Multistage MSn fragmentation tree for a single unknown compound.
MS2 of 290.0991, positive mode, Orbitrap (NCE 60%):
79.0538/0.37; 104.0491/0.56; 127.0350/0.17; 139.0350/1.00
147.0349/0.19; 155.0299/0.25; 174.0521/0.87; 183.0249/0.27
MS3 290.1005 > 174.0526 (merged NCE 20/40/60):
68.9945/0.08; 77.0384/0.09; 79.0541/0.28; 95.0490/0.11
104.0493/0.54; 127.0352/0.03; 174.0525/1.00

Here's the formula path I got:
C13H15F3NO3+ -(C5H8O3)-> C8H7F3N+
{"adduct": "[M+H]+", "formula": "C13H14F3NO3", "smiles": "CCOC(=O)C(NC(C)=O)(c1ccccc1)C(F)(F)F"}
